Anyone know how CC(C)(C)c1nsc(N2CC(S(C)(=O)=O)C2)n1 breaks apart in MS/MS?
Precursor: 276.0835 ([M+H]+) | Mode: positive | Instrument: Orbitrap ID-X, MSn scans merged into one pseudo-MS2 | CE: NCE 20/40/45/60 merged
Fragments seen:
57.0697 | 21 / 58.9948 | 13 / 59.9901 | 3 / 67.0415 | 9 / 69.0446 | 3 /
81.0445 | 8 / 84.0806 | 3 / 86.0057 | 19 / 113.0167 | 9 / 116.0527 | 5 /
169.0794 | 5 / 170.0746 | 11 / 170.0873 | 11 / 193.0100 | 3 / 196.0902 | 10 /
212.0853 | 2 / 276.0836 | 100
